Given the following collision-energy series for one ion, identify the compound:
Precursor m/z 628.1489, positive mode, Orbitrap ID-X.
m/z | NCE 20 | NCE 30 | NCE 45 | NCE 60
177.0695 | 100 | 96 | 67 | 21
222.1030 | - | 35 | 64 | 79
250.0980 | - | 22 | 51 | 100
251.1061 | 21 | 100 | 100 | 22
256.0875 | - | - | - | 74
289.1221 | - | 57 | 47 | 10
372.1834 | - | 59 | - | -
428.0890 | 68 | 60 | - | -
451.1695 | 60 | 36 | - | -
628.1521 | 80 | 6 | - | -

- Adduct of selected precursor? [M+H]+
- Propose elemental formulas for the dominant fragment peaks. 222.1030 C14H12N3+, 177.0695 C6H13N2O2S+
- State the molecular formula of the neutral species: C29H27F2N5O5S2
- SMILES: C(#Cc1ccnc2ccc(-c3cnc(OC)c(NS(=O)(=O)c4ccc(F)cc4F)c3)cc12)CN1CCN(S(C)(=O)=O)CC1
